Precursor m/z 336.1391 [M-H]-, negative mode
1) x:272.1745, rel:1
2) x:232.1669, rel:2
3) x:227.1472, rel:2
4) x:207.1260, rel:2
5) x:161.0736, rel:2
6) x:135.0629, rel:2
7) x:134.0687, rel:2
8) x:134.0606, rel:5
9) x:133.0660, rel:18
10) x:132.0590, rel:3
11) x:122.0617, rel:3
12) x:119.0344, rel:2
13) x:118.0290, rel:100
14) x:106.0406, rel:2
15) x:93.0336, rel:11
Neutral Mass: 337.1460
Formula: C16H23N3O3S
Fragments: 134.0606 C8H8NO-; 118.0290 C7H4NO-
Rdbe: 7
Smiles: n1oc2ccccc2c1CS(=O)(=O)NCC1(N)CCCCCC1
Instrument: Bruker timsTOF Pro 2
Collision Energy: 40 eV
Ccs: 187.9
